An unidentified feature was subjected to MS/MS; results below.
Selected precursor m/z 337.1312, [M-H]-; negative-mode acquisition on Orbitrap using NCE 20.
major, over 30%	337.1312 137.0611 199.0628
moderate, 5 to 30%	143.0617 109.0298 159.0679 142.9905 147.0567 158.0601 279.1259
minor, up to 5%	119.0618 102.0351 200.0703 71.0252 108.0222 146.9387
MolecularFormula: C18H18N4O3. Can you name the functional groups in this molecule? amide, benzene ring. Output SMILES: CCOc1ccccc1OCC(=O)NN=C1N=C(N)c2ccccc21.
